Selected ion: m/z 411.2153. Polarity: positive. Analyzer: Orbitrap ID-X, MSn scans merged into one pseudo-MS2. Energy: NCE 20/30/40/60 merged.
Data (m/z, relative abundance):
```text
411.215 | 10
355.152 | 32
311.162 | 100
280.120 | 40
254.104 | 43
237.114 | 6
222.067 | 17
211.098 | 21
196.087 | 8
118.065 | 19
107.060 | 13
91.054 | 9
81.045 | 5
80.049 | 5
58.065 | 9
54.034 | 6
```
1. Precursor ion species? [M+H]+
2. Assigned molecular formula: C21H26N6O3
3. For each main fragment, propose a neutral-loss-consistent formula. 355.152 C17H19N6O3+, 311.162 C16H19N6O+, 280.120 C15H14N5O+, 254.104 C13H12N5O+, 222.067 C13H8N3O+, 211.098 C12H11N4+, 196.087 C12H10N3+, 58.065 C3H8N+
4. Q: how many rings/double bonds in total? 12
5. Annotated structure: CN(CCNc1ccc2ncc(-c3ccc(C(N)=O)cc3)n2n1)C(=O)OC(C)(C)C
